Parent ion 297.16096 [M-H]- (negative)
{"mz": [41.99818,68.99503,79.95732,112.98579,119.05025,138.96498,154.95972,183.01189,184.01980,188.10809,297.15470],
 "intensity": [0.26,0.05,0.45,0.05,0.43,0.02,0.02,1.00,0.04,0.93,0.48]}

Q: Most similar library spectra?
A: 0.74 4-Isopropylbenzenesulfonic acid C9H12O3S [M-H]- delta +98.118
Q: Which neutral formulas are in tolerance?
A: C18H22N2O2 (+0.4 ppm), C8H20F2N8O2 (+1.7 ppm), C11H22N8S (-1.9 ppm), C13H23ClN6 (+3.2 ppm), C13H22F4N2O (+4.7 ppm); 12 CHNOPSFCl formulas within 5 ppm
Q: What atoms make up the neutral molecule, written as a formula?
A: C18H22N2O2
Q: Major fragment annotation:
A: 188.10809 C12H14NO-; 41.99818 CNO-
Q: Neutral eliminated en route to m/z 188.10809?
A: C6H7NO
Q: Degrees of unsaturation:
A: 9
Q: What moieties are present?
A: amide, benzene ring
Q: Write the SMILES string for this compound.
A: Cc1noc(C)c1CNC(=O)CC1CCCc2ccccc21
Q: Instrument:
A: Orbitrap ID-X, MSn scans merged into one pseudo-MS2
Q: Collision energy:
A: stepped or merged NCE 20/40/45/60
